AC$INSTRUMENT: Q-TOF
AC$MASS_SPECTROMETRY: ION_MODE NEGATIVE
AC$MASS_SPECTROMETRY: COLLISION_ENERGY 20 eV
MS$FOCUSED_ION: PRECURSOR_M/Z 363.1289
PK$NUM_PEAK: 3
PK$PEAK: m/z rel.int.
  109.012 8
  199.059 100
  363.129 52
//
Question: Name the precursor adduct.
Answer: [M-H]-
Question: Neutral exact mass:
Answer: 364.1358
Question: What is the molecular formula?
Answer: C20H20N4OS
Question: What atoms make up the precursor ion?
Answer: C20H19N4OS-
Question: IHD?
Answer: 13
Question: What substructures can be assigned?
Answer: amide; thioether; benzene ring
Question: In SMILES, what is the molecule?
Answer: N(Cc1nnc2n1CCC2)C(=O)C(Sc1ccccc1)c1ccccc1
